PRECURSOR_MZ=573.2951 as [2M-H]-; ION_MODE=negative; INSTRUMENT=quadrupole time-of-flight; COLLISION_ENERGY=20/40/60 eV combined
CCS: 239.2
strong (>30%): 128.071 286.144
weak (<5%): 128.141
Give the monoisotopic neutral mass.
287.1521
Which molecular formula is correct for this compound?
C17H21NO3
Major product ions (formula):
286.144 C17H20NO3-, 128.071 C6H10NO2-
Can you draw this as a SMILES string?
c1(C2CC2)cccc(CC(=O)NC2(C(=O)O)CCCC2)c1
